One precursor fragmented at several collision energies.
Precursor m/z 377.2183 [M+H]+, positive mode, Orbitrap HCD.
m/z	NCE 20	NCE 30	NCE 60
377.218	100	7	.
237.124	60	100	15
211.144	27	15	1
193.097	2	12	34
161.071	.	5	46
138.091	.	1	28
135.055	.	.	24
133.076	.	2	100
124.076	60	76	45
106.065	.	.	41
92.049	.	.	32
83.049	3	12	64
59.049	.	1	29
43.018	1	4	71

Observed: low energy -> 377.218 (C19H29N4O4+) base peak; high energy -> 133.076 (C8H9N2+) base peak.
{"formula": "C19H28N4O4", "smiles": "COCCn1nc2c(c1C(=O)NCCc1nc(C)oc1C)CC(C)OC2C"}
